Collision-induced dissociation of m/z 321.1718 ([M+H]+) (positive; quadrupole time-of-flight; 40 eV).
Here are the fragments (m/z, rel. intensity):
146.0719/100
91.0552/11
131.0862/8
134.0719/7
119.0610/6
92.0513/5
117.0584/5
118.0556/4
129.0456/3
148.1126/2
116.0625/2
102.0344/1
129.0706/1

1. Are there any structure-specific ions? 91.0552 = benzyl/tropylium
2. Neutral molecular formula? C19H20N4O
3. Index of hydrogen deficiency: 12
4. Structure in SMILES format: Cc1nn(CC(=O)NC2(C)CC2c2ccccc2)c2ncccc12
